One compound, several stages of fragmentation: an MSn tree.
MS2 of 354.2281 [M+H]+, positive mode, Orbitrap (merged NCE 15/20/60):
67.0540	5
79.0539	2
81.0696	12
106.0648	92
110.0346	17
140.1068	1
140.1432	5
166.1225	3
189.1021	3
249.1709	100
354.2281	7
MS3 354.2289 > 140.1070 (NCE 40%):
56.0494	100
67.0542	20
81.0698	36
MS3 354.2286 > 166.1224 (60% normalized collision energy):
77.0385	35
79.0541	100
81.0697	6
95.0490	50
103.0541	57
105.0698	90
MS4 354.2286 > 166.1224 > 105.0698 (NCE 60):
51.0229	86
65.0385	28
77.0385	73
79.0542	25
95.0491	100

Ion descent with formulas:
C20H28N5O+ -(C12H14N4)-> C8H14NO+
C20H28N5O+ -(C10H12N4)-> C10H16NO+ -(C2H7NO)-> C8H9+
1. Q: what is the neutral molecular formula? C20H27N5O
2. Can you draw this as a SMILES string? C1CN(C(=O)Nc2ccn(CCc3ccncc3)n2)CC2(CCC2)C1C
